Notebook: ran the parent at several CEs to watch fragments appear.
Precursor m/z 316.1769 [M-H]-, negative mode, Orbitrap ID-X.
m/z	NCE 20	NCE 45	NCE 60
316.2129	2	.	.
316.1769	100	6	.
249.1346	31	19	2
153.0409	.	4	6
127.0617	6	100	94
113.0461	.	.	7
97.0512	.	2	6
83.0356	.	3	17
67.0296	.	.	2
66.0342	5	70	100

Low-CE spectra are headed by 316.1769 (C16H22N5O2-); high-CE spectra are headed by 66.0342 (C4H4N-).
- Fragmentation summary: 249.1346 C12H17N4O2-, 127.0617 C4H7N4O-, 83.0356 C2H3N4-, 66.0342 C4H4N-
- Provide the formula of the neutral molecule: C16H23N5O2
- Give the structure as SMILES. COCc1nc(NC(=O)CC2(n3cccc3)CCCCC2)n[nH]1
